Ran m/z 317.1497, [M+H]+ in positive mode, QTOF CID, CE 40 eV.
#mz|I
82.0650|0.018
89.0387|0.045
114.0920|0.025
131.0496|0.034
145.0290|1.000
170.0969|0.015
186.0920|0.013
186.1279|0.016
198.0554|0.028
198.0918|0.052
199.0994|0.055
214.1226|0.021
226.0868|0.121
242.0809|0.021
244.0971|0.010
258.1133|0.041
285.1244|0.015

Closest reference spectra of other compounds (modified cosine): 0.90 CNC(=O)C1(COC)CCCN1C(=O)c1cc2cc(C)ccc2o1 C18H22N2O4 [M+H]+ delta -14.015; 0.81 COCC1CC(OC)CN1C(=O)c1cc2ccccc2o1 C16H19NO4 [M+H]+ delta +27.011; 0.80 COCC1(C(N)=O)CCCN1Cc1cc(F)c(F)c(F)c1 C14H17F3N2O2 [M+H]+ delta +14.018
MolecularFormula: C17H20N2O4
Resolved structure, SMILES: CNC(=O)C1(COC)CCCN1C(=O)c1cc2ccccc2o1
